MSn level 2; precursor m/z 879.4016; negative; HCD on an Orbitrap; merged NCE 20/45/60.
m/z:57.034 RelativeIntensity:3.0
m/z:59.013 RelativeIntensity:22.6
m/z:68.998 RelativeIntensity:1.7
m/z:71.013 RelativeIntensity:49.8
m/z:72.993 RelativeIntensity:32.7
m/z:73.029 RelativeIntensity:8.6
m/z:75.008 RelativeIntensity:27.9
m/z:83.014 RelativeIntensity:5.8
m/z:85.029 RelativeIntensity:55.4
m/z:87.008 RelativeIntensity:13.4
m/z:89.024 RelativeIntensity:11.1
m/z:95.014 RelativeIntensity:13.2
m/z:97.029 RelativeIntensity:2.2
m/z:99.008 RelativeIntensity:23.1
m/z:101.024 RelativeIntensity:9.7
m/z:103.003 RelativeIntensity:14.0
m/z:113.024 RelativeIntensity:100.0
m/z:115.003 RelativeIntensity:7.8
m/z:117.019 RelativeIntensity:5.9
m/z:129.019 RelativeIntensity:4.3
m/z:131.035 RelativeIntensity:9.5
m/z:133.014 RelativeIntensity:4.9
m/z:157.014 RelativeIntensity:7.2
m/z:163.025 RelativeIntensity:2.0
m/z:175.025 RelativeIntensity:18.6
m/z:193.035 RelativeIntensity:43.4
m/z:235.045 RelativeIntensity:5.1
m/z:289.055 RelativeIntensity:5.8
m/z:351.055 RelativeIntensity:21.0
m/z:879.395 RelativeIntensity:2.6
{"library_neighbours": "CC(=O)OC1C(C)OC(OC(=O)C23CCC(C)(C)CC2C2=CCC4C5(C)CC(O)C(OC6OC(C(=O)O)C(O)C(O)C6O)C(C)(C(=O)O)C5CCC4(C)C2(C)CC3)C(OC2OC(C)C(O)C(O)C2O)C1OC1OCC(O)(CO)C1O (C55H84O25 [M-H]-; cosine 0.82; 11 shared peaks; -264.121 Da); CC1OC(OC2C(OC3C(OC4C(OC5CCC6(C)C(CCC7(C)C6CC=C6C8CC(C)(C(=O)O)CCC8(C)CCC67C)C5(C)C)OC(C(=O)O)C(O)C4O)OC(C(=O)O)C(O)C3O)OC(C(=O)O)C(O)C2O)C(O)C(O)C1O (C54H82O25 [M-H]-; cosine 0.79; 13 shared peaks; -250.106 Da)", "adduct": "[M-H]-", "formula": "C44H64O18", "precursor_ion": "C44H63O18-", "class": "Terpene glycosides", "smiles": "CC(=O)OC1CC(C)(C(=O)O)CC2C3=CC(=O)C4C5(C)CCC(OC6OC(C(=O)O)C(O)C(O)C6OC6OC(C(=O)O)C(O)C(O)C6O)C(C)(C)C5CCC4(C)C3(C)CCC12C", "name": "22-Acetoxyglycyrrhizin", "main_family": "Fabaceae"}
